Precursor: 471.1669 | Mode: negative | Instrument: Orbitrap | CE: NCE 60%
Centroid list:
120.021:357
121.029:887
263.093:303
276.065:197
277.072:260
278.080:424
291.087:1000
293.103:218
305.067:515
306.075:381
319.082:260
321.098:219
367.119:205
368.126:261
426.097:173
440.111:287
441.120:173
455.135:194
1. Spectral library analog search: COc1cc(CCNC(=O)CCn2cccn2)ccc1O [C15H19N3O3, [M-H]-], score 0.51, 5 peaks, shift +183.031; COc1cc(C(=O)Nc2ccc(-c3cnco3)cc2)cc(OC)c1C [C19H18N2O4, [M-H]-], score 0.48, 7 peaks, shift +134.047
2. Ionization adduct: [M-H]-
3. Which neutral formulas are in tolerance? C18H34ClFN4O3S2 (-0.7 ppm), C18H25F5N4O5 (-0.7 ppm), C26H24N4O5 (-1.0 ppm), C25H32Cl2F2O2 (-1.2 ppm), C16H30F5N2O6P (-4.2 ppm); 148 CHNOPSFCl formulas within 5 ppm
4. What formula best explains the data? C26H24N4O5
5. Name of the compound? Lotamilast
6. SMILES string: CNc1nc(-c2cccc(NC(=O)c3ccc(C(=O)OC)cc3)c2)c2cc(OC)c(OC)cc2n1
